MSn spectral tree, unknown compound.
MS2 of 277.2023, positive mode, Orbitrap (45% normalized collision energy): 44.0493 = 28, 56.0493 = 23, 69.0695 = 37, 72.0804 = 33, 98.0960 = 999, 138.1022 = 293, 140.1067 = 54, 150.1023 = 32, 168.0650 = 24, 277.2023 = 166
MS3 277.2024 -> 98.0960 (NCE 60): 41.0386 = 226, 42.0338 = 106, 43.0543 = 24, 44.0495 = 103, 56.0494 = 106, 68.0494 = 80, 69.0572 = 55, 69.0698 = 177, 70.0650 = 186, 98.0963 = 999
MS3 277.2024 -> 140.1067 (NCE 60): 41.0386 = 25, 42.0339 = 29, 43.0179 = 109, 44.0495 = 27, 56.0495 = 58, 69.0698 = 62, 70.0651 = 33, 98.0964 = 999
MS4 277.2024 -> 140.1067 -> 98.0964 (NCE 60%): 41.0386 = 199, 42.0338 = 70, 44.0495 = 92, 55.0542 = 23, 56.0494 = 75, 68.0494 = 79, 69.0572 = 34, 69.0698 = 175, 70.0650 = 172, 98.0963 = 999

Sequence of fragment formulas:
C15H25N4O+ -(C9H13N3O)-> C6H12N+
C15H25N4O+ -(C7H11N3)-> C8H14NO+ -(C2H2O)-> C6H12N+
ADDUCT	[M+H]+
FORMULA	C15H24N4O
SMILES	CCc1nc(C)cc(NCC2CCN(C(C)=O)CC2)n1
